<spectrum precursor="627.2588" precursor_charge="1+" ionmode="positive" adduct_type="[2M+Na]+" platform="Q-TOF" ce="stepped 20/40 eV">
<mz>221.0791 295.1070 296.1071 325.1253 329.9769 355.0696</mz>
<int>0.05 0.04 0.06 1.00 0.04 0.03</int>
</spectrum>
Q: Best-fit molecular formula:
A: C13H17F3N4O
Q: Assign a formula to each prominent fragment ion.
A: 221.0791 C11H10N4Na+
Q: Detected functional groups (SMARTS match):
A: amide; tertiary amine; pyrrolidine; trifluoromethyl
Q: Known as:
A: 5-methyl-N-{[1-(2,2,2-trifluoroethyl)pyrrolidin-3-yl]methyl}pyrazine-2-carboxamide
Q: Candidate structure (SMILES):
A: FC(F)(F)CN1CCC(CNC(=O)c2cnc(C)cn2)C1
